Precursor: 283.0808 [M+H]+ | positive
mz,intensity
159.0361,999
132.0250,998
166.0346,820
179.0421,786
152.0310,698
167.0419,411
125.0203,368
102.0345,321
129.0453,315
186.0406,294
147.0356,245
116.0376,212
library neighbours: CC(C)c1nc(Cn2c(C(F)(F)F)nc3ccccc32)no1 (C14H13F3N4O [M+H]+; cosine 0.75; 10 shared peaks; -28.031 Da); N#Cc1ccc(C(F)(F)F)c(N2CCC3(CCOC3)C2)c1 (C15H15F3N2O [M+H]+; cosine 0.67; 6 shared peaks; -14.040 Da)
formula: C12H9F3N4O
fragments: 179.0421 C9H5F2N2+, 167.0419 C8H5F2N2+, 152.0310 C8H4F2N+
smiles: n1(Cc2noc(C)n2)c(C(F)(F)F)nc2ccccc21
instrument: Bruker timsTOF Pro 2
collision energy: 60 eV
ccs: 152.9
